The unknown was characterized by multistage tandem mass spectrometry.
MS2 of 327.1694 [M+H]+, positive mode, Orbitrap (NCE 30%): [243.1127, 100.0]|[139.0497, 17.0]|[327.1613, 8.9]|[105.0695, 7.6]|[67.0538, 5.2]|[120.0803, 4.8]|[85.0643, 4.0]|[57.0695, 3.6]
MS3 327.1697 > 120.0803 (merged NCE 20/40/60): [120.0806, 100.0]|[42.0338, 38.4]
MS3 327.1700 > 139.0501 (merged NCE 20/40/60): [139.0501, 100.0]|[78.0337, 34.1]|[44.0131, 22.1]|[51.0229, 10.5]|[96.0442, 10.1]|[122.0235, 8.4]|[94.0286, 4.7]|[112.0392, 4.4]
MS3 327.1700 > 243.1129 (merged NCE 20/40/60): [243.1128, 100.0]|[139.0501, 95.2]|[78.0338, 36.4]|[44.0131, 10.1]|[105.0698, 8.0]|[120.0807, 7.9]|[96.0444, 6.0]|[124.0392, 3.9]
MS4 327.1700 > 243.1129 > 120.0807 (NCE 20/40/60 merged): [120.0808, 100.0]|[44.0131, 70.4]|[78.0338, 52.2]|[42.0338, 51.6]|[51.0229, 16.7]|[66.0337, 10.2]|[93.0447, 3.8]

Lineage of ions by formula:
C19H23N2O3+ -(C11H13NO3)-> C8H10N+
C19H23N2O3+ -(C13H16O)-> C6H7N2O2+
C19H23N2O3+ -(C5H8O)-> C14H15N2O2+ -(C6H5NO2)-> C8H10N+
Formula: C19H22N2O3
Smiles: CC(NC(=O)c1ccc(OC2CCOCC2)nc1)c1ccccc1
Name: 6-(oxan-4-yloxy)-N-(1-phenylethyl)pyridine-3-carboxamide
